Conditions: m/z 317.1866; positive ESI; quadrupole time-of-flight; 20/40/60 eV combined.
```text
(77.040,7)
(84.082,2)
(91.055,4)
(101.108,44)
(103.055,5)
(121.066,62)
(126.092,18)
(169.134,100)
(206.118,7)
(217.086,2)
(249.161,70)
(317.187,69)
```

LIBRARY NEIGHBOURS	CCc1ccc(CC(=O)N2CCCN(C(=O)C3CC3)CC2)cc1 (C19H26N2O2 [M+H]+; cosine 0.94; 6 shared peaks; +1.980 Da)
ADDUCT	[M+H]+
NEUTRAL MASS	316.1787
FORMULA	C18H24N2O3
SMILES	Cc1ccc(CC(=O)N2CCCN(C(=O)C3CC3)CC2)cc1O
